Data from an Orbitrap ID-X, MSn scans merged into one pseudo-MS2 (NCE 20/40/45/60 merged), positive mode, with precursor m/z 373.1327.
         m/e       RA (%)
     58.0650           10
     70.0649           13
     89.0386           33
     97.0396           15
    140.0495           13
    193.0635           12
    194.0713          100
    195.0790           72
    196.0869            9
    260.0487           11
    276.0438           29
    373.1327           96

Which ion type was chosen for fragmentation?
[M+H]+
Exact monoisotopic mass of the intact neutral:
372.1256
Formula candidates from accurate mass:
C18H20N4O3S (-0.5 ppm), C16H22FN2O5P (+1.0 ppm), C13H23F2N2O6P (-2.0 ppm), C13H24O12 (-3.6 ppm); 54 CHNOPSFCl formulas within 5 ppm
What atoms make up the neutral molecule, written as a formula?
C18H20N4O3S
Detected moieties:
sulfonamide, benzene ring, morpholine, imidazole, pyrimidine
Any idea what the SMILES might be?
O=S(=O)(c1cccc(-c2cn3cccnc3n2)c1)N1CC(C)OC(C)C1
